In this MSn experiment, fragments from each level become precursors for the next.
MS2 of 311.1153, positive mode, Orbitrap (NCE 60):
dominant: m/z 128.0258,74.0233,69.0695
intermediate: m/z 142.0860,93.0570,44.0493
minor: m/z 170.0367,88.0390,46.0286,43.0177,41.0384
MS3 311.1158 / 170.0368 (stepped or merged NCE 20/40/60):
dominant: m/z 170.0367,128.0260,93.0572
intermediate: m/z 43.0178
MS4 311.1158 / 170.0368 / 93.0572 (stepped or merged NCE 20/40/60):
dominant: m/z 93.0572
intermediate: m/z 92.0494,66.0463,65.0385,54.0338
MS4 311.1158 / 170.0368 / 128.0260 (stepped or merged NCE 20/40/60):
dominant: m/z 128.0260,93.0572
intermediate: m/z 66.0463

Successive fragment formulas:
C15H20ClN2O3+, minus C7H11NO2 gives C8H9ClNO+, minus C2H2ClO gives C6H7N+
C15H20ClN2O3+, minus C7H11NO2 gives C8H9ClNO+, minus C2H2O gives C6H7ClN+
Question: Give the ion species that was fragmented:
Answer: [M+H]+
Question: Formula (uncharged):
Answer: C15H19ClN2O3
Question: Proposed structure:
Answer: O=C(CC(NC1CCCC1)C(=O)O)Nc1cccc(Cl)c1
